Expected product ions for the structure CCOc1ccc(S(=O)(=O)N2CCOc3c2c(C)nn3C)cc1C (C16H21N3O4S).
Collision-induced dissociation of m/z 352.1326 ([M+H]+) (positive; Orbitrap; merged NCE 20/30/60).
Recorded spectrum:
high (30-100%) at m/z 352.1319 [C16H22N3O4S+], 55.0415, 112.0630 [C5H8N2O+], 153.0895 [C7H11N3O+], 152.0817 [C7H10N3O+], 58.0285 [C2H4NO+], 54.0337.
mid (5-30%) at m/z 59.0364 [C2H5NO+].
low (0-5%) at m/z 67.0414, 68.0493, 85.0393.
